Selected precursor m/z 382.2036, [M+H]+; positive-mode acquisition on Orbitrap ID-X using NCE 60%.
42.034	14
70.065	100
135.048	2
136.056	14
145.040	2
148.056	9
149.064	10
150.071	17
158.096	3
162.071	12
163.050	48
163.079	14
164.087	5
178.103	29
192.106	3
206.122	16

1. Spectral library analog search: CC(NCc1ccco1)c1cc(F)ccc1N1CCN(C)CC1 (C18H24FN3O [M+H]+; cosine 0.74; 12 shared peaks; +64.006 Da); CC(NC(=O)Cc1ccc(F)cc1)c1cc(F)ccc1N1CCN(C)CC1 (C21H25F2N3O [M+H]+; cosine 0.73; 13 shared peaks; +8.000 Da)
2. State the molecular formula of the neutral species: C21H24FN5O
3. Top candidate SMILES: C1CN(C)CCN1c1ccc(F)cc1C(C)NC(=O)c1cn2ccccc2n1
